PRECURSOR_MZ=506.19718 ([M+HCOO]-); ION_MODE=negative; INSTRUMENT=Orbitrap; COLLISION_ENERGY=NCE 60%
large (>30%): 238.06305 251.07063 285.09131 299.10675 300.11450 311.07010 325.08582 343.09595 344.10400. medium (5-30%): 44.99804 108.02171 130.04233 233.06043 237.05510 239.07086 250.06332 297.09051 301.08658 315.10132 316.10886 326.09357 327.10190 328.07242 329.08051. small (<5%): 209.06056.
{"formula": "C28H28FNO4", "smiles": "CC1=C(c2cccc(O)c2)C(c2ccc(OCCN3CC(CF)C3)cc2)Oc2ccc(O)cc21"}
